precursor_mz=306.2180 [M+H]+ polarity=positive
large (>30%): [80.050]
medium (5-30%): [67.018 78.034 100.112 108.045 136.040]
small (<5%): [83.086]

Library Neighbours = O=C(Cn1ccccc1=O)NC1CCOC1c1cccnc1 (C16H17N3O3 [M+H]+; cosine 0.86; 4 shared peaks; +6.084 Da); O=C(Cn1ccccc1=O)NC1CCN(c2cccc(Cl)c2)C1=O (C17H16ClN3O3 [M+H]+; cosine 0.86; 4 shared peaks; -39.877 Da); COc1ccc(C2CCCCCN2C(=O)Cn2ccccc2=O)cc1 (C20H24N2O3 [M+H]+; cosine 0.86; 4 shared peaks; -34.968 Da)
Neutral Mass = 305.2103
Candidate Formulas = C17H27N3O2 (+1.3 ppm), C14H28FN3O3 (-2.4 ppm), C12H28ClN7 (+4.1 ppm), C15H26F3N3 (+9.3 ppm); 9 CHNOPSFCl formulas within 10 ppm
Formula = C17H27N3O2
Fragments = 136.040 C7H6NO2+; 108.045 C6H6NO+; 100.112 C6H14N+; 83.086 C6H11+; 80.050 C5H6N+; 78.034 C5H4N+
Smiles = CC1CCCN(C(C)(C)CNC(=O)c2ccn(C)c(=O)c2)C1
Instrument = Bruker timsTOF Pro 2
Collision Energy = 60 eV
Ccs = 179.3
